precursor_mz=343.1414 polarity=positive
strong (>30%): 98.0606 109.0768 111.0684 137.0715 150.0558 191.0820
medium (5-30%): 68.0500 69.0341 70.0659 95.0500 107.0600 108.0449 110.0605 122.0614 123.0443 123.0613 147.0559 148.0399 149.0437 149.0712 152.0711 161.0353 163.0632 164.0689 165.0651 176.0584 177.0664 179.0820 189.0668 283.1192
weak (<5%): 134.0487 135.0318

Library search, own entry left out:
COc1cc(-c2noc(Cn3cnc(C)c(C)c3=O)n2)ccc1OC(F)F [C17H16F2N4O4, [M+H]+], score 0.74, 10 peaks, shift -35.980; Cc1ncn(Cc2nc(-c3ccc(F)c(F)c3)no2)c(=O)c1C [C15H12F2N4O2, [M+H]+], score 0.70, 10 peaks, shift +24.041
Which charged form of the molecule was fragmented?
[M+H]+
Elemental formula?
C17H18N4O4
Formula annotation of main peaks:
191.0820 C10H11N2O2+; 177.0664 C9H9N2O2+; 176.0584 C9H8N2O2+; 165.0651 C8H9N2O2+; 137.0715 C7H9N2O+; 122.0614 C7H8NO+; 109.0768 C6H9N2+; 107.0600 C6H7N2+
Assign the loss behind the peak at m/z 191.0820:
C7H8N2O2
Top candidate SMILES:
c1(OC)cc(OC)ccc1-c1noc(Cn2cnc(C)c(C)c2=O)n1
Instrument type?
Bruker timsTOF Pro 2
CE:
40 eV
CCS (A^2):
189.8
